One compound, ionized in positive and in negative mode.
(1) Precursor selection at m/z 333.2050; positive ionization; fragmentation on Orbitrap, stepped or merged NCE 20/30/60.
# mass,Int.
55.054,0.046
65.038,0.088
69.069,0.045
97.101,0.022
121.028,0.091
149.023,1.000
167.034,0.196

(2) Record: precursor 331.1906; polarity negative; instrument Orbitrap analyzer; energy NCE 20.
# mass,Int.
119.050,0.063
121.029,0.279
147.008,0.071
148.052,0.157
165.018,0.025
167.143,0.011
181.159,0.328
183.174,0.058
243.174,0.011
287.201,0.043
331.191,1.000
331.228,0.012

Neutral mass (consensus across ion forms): 332.1977 from 333.2050 as [M+H]+, 332.1979 from 331.1906 as [M-H]-
Provide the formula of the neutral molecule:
C20H28O4
What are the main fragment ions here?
from the [M+H]+ precursor, 167.034 C8H7O4+, 149.023 C8H5O3+, 121.028 C7H5O2+, 65.038 C5H5+, 55.054 C4H7+
Can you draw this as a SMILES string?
CCCCC1CCC(C(C)OC(=O)c2ccccc2C(=O)O)CC1
